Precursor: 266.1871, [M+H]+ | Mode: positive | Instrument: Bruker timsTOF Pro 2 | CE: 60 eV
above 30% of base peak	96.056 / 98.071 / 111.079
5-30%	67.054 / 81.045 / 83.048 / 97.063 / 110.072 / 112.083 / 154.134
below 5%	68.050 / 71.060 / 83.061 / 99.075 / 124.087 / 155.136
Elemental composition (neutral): C14H23N3O2. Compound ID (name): N-[1-methyl-3-(2-methylpropyl)-1H-pyrazol-5-yl]oxane-4-carboxamide. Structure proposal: Cn1nc(CC(C)C)cc1NC(=O)C1CCOCC1.
